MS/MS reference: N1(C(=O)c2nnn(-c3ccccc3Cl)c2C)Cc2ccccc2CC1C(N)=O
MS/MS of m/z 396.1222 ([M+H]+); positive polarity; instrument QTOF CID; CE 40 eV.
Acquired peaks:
117.071 5 C9H9+
130.065 13 C9H8N+
131.073 8 C9H9N+
152.027 100
164.027 27
192.022 27
194.037 23
220.028 6 C10H7ClN3O+
259.124 7
288.125 8
295.099 5
